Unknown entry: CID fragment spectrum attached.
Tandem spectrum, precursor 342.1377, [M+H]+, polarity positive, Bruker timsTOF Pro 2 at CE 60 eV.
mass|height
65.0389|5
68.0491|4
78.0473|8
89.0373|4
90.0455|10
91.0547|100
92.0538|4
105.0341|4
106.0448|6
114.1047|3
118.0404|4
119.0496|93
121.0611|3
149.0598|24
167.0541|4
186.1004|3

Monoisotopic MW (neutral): 341.1297
Best-matching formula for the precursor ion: C16H24NO5S+
Peak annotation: 149.0598 C9H9O2+; 119.0496 C8H7O+; 91.0547 C7H7+; 90.0455 C7H6+; 78.0473 C6H6+
Can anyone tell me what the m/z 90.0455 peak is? C7H6+
What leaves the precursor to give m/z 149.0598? C7H15NO3S
Substructure-indicative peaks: 105.0341 = benzoyl, 91.0547 = benzyl/tropylium
Q: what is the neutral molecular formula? C16H23NO5S
What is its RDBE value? 6
Identify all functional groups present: ester; methoxy; sulfonamide; benzene ring
Structure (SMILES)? CCN(CC1CCCO1)S(=O)(=O)Cc1cccc(C(=O)OC)c1
